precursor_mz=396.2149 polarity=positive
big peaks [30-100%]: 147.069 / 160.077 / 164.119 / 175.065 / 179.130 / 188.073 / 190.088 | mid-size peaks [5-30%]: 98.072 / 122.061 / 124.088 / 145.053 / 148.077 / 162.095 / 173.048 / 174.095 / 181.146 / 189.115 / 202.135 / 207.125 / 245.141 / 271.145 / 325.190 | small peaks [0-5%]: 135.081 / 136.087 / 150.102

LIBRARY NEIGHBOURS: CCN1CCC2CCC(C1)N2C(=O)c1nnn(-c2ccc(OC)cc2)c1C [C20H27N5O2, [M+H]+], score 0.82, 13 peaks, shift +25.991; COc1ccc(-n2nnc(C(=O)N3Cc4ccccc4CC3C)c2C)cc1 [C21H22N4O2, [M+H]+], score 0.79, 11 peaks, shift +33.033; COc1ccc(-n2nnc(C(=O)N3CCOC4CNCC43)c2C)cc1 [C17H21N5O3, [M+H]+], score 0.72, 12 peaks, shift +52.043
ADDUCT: [M+H]+
NEUTRAL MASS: 395.2070
FORMULA: C20H25N7O2
FRAGMENTS: 245.141 C13H17N4O+; 207.125 C10H15N4O+; 181.146 C9H17N4+; 179.130 C9H15N4+; 175.065 C8H7N4O+; 164.119 C9H14N3+; 147.069 C7H7N4+; 124.088 C6H10N3+
SMILES: n1nc(C(=O)N2CCC(c3n[nH]c(CC)n3)CC2)c(C)n1-c1ccc(OC)cc1
NAME: 4-(5-ethyl-1H-1,2,4-triazol-3-yl)-1-[1-(4-methoxyphenyl)-5-methyl-1H-1,2,3-triazole-4-carbonyl]piperidine
INSTRUMENT: Bruker timsTOF Pro 2
COLLISION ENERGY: 40 eV
CCS: 199.5
